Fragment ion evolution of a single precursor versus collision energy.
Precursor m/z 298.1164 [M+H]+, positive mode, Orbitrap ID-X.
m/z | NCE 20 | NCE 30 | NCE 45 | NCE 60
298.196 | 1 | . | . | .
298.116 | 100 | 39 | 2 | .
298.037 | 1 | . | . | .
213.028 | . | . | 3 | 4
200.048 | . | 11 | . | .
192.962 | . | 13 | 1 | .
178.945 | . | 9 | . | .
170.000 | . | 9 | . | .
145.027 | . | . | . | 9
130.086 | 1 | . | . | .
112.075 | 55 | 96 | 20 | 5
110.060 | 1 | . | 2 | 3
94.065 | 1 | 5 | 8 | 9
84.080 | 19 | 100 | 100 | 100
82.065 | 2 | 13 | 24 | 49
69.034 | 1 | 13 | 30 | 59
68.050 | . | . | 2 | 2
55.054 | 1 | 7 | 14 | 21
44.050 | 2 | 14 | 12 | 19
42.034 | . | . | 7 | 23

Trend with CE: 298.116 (C14H15F3N3O+) dominant early, 84.080 (C5H10N+) dominant late.
{"fragments": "84.080 C5H10N+; 82.065 C5H8N+; 55.054 C4H7+; 44.050 C2H6N+; 42.034 C2H4N+", "formula": "C14H14F3N3O", "smiles": "CN1CCC(c2nc(-c3cccc(C(F)(F)F)c3)no2)C1"}
